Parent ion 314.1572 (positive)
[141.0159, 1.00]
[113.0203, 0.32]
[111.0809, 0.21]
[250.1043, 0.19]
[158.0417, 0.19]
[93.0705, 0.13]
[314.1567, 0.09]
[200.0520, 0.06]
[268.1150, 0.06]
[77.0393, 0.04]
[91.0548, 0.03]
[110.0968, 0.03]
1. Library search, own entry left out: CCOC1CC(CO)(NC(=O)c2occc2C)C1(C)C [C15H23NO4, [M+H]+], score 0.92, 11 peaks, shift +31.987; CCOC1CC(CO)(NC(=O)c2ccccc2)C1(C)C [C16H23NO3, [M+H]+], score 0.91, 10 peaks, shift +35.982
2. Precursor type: [M+H]+
3. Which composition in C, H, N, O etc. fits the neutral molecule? C16H21F2NO3
4. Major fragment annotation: 141.0159 C7H3F2O+; 113.0203 C6H3F2+; 111.0809 C7H11O+
5. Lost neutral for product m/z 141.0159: C9H19NO2
6. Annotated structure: OCC1(NC(=O)c2cc(F)ccc2F)CC(OCC)C1(C)C
7. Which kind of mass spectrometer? Bruker timsTOF Pro 2
8. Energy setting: 20/40/60 eV combined
9. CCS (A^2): 168.6
